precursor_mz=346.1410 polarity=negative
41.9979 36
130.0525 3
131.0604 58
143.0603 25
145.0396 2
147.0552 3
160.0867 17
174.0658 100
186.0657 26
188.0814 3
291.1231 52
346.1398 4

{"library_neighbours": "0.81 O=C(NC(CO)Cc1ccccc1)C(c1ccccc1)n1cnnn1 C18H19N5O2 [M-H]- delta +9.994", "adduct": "[M-H]-", "formula": "C18H17N7O", "diagnostic_ions": "41.9979 = cyanate", "rdbe": "14", "class": "Benzene and substituted derivatives / Phenylacetamides", "groups": "amide, benzene ring, imidazole", "smiles": "O=C(NCCc1nc2ccccc2[nH]1)C(c1ccccc1)n1cnnn1", "instrument": "Orbitrap ID-X", "collision_energy": "stepped or merged NCE 15/20/60"}
